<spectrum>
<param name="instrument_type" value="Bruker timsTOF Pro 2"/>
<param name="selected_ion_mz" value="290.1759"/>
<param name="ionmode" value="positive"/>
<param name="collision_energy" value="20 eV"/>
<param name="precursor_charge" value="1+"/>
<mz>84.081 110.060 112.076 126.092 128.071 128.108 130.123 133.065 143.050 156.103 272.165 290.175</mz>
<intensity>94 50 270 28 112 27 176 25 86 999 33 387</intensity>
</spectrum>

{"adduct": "[M+H]+", "neutral_mass": "289.1678", "precursor_ion": "C17H24NO3+", "fragments": "272.165 C17H22NO2+; 156.103 C8H14NO2+; 143.050 C10H7O+; 130.123 C7H16NO+; 128.071 C6H10NO2+; 112.076 C6H10NO+; 110.060 C6H8NO+; 84.081 C5H10N+", "neutral_losses": "H2O (water) to 272.165", "formula": "C17H23NO3", "rdbe": "7", "groups": "amide, alcohol, benzene ring, pyrrolidine", "smiles": "C1C(COCC)CCN1C(=O)C1(O)Cc2ccccc2C1", "name": "2-[3-(ethoxymethyl)pyrrolidine-1-carbonyl]-2,3-dihydro-1H-inden-2-ol"}
